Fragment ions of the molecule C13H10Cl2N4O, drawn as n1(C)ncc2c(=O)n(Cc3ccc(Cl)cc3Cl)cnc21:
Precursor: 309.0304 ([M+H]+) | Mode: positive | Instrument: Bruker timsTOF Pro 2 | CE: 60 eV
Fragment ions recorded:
mz: [89.039, 99.000, 123.000, 124.008, 132.961, 158.977]
ab: [18, 11, 41, 22, 6, 100]
annotation: ["C7H5+", null, "C7H4Cl+", "C7H5Cl+", null, "C7H5Cl2+"]
Ion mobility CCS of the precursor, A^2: 169.9
